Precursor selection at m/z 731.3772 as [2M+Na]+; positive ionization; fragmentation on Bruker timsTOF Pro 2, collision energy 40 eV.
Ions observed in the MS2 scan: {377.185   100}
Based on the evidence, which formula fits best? C21H26N2O3
Annotated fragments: 377.185 C21H26N2NaO3+
